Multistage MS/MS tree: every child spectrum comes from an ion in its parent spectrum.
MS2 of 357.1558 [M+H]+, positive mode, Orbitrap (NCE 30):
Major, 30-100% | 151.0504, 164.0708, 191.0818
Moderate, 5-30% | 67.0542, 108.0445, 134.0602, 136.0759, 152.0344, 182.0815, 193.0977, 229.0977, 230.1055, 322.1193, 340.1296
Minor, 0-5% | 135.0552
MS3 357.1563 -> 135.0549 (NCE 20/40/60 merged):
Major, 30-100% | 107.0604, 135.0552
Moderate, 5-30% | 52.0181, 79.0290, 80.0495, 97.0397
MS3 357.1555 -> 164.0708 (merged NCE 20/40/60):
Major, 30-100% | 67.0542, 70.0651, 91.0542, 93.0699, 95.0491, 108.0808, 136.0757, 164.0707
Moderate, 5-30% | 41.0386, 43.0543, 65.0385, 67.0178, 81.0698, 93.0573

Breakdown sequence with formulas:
C18H21N4O4+ -(C11H14N2O3)-> C7H7N2O+
C18H21N4O4+ -(C9H11N3O2)-> C9H10NO2+
Formula	C18H20N4O4
Name	5-{2-[2-hydroxy-6-(propan-2-yl)pyridine-4-carbonyl]-2-azabicyclo[2.1.1]hexan-5-yl}-1,3-oxazole-4-carboxamide
Smiles	O=C(c1cc(C(C)C)[nH]c(=O)c1)N1CC2CC1C2c1ocnc1C(N)=O
